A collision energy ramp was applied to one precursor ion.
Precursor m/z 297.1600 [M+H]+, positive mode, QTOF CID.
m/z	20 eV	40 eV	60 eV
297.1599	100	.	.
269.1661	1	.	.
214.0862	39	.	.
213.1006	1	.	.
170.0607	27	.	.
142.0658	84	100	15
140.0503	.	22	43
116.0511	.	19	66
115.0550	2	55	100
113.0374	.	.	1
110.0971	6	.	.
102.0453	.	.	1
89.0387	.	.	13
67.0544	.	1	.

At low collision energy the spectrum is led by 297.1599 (C18H21N2O2+); at high energy, 115.0550 (C9H7+) takes over.
1. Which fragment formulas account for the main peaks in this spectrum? 214.0862 C13H12NO2+, 170.0607 C11H8NO+, 142.0658 C10H8N+, 140.0503 C10H6N+, 116.0511 C8H6N+, 115.0550 C9H7+
2. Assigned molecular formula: C18H20N2O2
3. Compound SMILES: N#Cc1ccc(C2(C(=O)N3CCOC(C4CC4)C3)CC2)cc1
